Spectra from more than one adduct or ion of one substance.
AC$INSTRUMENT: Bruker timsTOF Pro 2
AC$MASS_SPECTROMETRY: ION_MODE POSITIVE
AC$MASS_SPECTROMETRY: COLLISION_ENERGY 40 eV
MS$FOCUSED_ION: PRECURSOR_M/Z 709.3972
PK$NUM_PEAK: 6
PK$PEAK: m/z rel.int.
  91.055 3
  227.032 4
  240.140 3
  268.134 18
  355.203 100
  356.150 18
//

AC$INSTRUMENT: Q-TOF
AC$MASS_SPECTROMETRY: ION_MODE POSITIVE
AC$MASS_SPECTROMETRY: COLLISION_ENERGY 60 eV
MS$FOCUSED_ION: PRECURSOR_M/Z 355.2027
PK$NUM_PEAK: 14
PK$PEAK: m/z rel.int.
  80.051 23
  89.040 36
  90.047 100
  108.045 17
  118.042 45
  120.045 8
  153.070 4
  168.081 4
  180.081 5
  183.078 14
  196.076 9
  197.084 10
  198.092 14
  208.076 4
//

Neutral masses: 354.1950 from 709.3972 as [2M+H]+; 354.1954 from 355.2027 as [M+H]+.
Question: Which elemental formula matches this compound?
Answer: C21H26N2O3
Question: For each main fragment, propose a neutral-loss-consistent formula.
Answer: from the [M+H]+ precursor, 118.042 C8H6O+, 108.045 C6H6NO+, 90.047 C7H6+, 89.040 C7H5+, 80.051 C5H6N+
Question: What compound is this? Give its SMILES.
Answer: CCCOc1ccccc1NC(=O)c1ccc(CN2CCOCC2)cc1
